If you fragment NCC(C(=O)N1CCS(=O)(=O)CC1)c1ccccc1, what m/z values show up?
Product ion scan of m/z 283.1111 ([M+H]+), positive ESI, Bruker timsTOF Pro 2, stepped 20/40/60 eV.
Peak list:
# Large, 30-100%
283.1112,266.0846,136.0436,91.0549
# Medium, 5-30%
254.0848,162.0225,120.0813,103.0549
